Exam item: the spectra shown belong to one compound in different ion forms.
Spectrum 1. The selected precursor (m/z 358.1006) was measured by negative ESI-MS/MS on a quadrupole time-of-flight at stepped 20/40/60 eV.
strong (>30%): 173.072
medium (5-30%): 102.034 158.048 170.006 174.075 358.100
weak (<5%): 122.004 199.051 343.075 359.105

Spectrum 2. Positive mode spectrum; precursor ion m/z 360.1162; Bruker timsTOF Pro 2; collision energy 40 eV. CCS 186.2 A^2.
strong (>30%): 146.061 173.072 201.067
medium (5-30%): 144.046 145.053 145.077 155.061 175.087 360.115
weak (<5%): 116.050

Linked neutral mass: 359.1079 from 358.1006 as [M-H]-; 359.1089 from 360.1162 as [M+H]+
Formula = C18H15F2N3O3
Fragments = from the [M+H]+ precursor, 175.087 C10H11N2O+
Name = N-(3,5-difluoro-4-methoxyphenyl)-2-(3-methyl-4-oxo-3,4-dihydrophthalazin-1-yl)acetamide
Smiles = c1ccc2c(=O)n(C)nc(CC(=O)Nc3cc(F)c(OC)c(F)c3)c2c1
